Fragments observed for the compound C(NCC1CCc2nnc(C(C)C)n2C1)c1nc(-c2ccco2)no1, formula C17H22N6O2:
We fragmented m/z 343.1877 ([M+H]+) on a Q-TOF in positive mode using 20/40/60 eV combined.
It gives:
95.0606  2 <C5H7N2+>, 121.0401  7 <C6H5N2O+>, 122.0716  6 <C6H8N3+>, 125.0948  4, 136.0874  3 <C7H10N3+>, 138.1027  4 <C7H12N3+>, 148.0870  2 <C8H10N3+>, 149.0946  3, 150.0664  2 <C7H8N3O+>, 150.1030  8 <C8H12N3+>, 162.1030  4 <C9H12N3+>, 164.1187  43 <C9H14N3+>, 166.1320  3 <C9H16N3+>, 178.1341  14 <C10H16N3+>, 207.1609  56 <C11H19N4+>, 343.1883  100 <C17H23N6O2+>
